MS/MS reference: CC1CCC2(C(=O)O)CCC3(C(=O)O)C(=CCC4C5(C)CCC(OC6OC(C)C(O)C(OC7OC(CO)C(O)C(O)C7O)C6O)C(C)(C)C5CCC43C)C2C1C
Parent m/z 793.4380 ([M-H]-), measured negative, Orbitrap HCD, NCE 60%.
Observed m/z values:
(59.014 51) <C2H3O2->;
(71.013 84) <C3H3O2->;
(73.029 38) <C3H5O2->;
(85.029 100) <C4H5O2->;
(101.024 66) <C4H5O3->
